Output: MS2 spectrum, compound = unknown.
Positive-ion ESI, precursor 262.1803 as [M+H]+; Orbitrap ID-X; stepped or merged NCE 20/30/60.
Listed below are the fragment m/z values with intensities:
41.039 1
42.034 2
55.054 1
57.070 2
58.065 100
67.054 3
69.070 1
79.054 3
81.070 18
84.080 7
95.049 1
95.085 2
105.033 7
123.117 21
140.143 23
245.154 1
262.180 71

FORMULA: C16H23NO2
SMILES: CC1(C)CC(OC(=O)c2ccccc2)CC(C)(C)N1
